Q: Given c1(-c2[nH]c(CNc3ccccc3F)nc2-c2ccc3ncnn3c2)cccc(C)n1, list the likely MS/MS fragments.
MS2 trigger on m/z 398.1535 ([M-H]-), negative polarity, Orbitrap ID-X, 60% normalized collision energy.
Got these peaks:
mz_values <- c(287.104, 110.041, 90.035)
intensity_values <- c(0.04, 1.00, 0.08)
ann <- c("C16H11N6-", "C6H5FN-", "C6H4N-")
